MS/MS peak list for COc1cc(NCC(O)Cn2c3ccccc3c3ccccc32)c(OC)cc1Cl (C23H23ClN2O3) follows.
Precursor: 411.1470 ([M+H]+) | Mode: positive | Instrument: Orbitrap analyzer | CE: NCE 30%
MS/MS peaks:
dominant:
180.0807 206.0964
intermediate:
200.0471 214.0417 224.1070
minor:
166.0862 226.0629
